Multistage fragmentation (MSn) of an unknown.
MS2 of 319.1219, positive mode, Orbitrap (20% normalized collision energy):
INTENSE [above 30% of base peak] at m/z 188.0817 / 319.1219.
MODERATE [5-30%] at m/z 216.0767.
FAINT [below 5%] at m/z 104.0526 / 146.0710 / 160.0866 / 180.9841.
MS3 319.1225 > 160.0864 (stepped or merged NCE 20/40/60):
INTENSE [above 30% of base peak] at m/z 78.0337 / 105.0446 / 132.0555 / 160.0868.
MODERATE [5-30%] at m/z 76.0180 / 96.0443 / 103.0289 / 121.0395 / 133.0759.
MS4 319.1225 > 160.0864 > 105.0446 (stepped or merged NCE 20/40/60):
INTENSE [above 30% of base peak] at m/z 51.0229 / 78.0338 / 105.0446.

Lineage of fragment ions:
C15H19N4O2S+ -(C6H9NO2S)-> C9H10N3+ -(C3H5N)-> C6H5N2+
Adduct	[M+H]+
Formula	C15H18N4O2S
Smiles	N#Cc1cccnc1N1CCOC(C(=O)N2CCSCC2)C1
